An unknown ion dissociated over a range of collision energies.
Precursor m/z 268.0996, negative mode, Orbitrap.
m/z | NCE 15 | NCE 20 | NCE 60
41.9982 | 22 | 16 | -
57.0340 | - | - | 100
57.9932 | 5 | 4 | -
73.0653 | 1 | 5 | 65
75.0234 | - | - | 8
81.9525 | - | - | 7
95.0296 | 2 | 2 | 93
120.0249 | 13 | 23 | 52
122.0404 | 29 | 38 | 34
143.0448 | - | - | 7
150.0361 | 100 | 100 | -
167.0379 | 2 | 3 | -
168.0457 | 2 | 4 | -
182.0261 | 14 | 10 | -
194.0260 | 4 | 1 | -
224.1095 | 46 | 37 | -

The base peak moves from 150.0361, C8H5FNO-, at the lowest energy to 57.0340, C3H5O-, at the highest.
Adduct	[M-H]-
Formula	C13H16FNO4
Smiles	CC(C)(C)OC(=O)NC(C(=O)O)c1cccc(F)c1
